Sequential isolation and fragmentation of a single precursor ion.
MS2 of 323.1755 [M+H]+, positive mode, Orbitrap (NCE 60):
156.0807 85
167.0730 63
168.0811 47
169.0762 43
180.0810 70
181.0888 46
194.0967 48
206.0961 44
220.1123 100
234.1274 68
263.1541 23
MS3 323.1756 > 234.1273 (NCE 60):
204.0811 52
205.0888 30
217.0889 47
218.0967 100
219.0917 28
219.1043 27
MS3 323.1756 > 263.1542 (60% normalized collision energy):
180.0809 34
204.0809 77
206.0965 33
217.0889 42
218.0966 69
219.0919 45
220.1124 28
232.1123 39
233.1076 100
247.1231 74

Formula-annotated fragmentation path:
C20H23N2O2+ -(C3H7NO2)-> C17H16N+
C20H23N2O2+ -(C2H4O2)-> C18H19N2+
1. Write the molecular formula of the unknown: C20H22N2O2
2. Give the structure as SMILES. CC=C1CN2CCC34C(=Nc5ccccc53)C2CC1C4C(=O)OC
3. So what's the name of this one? Strictamine
4. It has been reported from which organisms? Vinca minor, Rhazya stricta, among others
